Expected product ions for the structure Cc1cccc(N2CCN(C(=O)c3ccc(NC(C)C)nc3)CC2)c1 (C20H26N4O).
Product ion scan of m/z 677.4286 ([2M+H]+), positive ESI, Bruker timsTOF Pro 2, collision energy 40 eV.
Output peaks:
163.0876 / 11,
339.2202 / 100
Ion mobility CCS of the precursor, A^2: 287.4
